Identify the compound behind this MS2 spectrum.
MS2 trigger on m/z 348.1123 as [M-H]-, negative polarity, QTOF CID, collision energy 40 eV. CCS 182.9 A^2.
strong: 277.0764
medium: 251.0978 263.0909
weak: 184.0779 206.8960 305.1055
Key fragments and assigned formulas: 277.0764 C14H14ClN2O2-, 251.0978 C13H16ClN2O-, 184.0779 C12H10NO-
MolecularFormula: C17H20ClN3O3
Please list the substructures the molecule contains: amide, imide, urea, benzene ring, aryl chloride
Structure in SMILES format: O=C1CCN(CC(=O)NC2(c3ccc(Cl)cc3)CCCC2)C(=O)N1
Best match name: N-[1-(4-chlorophenyl)cyclopentyl]-2-(2,4-dioxo-1,3-diazinan-1-yl)acetamide
